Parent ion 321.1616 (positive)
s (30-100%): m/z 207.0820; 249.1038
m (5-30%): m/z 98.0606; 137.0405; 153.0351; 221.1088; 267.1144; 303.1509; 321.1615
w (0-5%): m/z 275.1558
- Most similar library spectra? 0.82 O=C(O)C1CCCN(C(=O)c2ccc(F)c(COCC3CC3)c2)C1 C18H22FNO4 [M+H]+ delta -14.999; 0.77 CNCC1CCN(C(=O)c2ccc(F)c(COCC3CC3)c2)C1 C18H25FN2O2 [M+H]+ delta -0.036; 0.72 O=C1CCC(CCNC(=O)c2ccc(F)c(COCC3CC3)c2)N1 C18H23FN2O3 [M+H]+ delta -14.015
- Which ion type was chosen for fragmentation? [M+H]+
- Best-fit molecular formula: C17H21FN2O3
- Structure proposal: CN1CCC(NC(=O)c2ccc(F)c(COCC3CC3)c2)C1=O
- What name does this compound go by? 3-[(cyclopropylmethoxy)methyl]-4-fluoro-N-(1-methyl-2-oxopyrrolidin-3-yl)benzamide
- Which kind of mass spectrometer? Bruker timsTOF Pro 2
- CE: 20 eV
- Collision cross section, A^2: 179.1
